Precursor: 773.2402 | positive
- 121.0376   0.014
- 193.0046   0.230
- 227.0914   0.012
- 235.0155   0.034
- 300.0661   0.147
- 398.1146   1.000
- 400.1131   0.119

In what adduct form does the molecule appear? [2M+Na]+. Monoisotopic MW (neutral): 375.1253. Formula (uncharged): C18H21N3O4S. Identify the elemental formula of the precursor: C36H42N6NaO8S2+. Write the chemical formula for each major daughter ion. 398.1146 C18H21N3NaO4S+. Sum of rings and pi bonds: 10. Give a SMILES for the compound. C1CC1N(Cc1cccc(O)c1)C(=O)CSCC(=O)Nc1cc(C)on1. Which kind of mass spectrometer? Bruker timsTOF Pro 2. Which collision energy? 60 eV. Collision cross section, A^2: 262.5.
